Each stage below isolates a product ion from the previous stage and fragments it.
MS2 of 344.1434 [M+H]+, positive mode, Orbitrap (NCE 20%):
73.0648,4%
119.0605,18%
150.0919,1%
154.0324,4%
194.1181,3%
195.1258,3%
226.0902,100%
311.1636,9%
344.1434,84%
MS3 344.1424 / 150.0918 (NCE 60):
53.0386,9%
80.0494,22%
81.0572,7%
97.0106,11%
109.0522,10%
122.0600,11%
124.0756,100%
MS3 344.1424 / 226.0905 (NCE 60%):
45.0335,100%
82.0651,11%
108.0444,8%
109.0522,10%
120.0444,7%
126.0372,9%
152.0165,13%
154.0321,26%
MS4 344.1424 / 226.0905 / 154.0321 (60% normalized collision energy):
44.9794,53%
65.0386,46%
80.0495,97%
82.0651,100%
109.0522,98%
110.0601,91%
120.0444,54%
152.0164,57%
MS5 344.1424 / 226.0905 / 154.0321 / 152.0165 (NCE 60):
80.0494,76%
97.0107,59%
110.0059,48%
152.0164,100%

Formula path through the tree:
C18H22N3O2S+, minus C9H10N2OS gives C9H12NO+
C18H22N3O2S+, minus C7H6N2 gives C11H16NO2S+, minus C4H8O gives C7H8NOS+, minus H2 gives C7H6NOS+
Q: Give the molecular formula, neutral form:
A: C18H21N3O2S
Q: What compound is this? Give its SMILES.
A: COCCCOc1ccnc(CSc2nc3ccccc3[nH]2)c1C
